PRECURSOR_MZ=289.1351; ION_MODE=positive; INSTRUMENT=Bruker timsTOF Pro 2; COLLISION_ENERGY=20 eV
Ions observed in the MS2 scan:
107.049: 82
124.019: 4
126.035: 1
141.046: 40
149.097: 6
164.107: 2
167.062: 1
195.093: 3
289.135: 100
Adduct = [M+H]+
Formula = C16H17FN2O2
Fragments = 141.046 C6H6FN2O+; 124.019 C6H3FNO+; 107.049 C7H7O+
Diagnostic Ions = 107.049 = hydroxybenzyl
Smiles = CC(CCc1ccc(O)cc1)NC(=O)c1cncc(F)c1
Name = 5-fluoro-N-[4-(4-hydroxyphenyl)butan-2-yl]pyridine-3-carboxamide
